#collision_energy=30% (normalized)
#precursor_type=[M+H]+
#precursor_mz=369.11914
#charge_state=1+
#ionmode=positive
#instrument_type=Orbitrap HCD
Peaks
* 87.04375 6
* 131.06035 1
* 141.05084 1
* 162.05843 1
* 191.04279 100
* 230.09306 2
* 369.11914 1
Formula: C13H19F3N4O3S
Precursor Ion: C13H20F3N4O3S+
Rdbe: 5
Smiles: Cc1nn(CC(F)(F)F)cc1C(=O)N1CCCC(CS(N)(=O)=O)C1
